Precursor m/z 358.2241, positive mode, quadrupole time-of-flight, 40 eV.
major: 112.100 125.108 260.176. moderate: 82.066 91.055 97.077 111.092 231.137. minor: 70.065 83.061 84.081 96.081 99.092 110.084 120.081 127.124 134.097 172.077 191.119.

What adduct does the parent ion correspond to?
[M+H]+
Empirical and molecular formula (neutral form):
C19H27N5O2
Groups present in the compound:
amide; tertiary amine; benzene ring; piperazine
Write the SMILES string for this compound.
C(=O)(CN1CCN(C(C)c2nc(CC)no2)CC1)NCc1ccccc1
